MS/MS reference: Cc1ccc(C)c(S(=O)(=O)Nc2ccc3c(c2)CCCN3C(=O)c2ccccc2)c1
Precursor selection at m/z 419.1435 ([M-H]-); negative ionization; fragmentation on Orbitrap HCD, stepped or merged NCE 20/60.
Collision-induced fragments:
|m/e|Relative intensity|ion|
|:-:|:-:|:-:|
|63.9621|7|O2S-|
|151.0220|11|C8H7OS-|
|169.0325|72|C8H9O2S-|
|222.0797|6|C14H10N2O-|
|250.1110|7|C16H14N2O-|
|313.1016|7|C17H17N2O2S-|
|391.1127|9|C22H19N2O3S-|
|419.1436|100|C24H23N2O3S-|
